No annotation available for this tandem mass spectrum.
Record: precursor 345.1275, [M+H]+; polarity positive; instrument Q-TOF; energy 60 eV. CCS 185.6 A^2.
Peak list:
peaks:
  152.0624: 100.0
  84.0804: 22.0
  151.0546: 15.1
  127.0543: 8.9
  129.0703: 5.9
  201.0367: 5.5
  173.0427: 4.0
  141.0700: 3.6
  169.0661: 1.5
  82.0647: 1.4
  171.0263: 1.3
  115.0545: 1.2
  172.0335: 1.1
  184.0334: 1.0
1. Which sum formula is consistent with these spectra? C18H20N2O3S
2. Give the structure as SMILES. c1cc(S(=O)(=O)NC2CCCCNC2=O)ccc1-c1ccccc1
